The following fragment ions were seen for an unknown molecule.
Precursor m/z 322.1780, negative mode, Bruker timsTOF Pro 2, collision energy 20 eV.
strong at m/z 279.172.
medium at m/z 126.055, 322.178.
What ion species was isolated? [M-H]-
Identify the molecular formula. C16H25N3O4
Index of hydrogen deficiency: 6
Substructures: amide, methoxy, pyrimidine
Q: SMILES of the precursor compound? COCCn1cc(CNC(=O)C2C(C)(C)C2(C)C)c(=O)[nH]c1=O
